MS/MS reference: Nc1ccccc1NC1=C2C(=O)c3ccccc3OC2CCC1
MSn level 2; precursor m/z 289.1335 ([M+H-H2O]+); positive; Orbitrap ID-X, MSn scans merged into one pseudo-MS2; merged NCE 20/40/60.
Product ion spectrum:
m/z,intensidade,atribuição
289.1335,100,C19H17N2O+
261.1022,25,C17H13N2O+
195.0916,7,C13H11N2+
232.0995,7,C16H12N2+
211.0866,6,C13H11N2O+
132.0681,4,C8H8N2+
168.0808,3,C12H10N+
261.1380,3,C18H17N2+
204.0808,2,C15H10N+
167.0730,2,C12H9N+
131.0603,2,C8H7N2+
176.0621,2,
233.1074,2,C16H13N2+
119.0603,2,
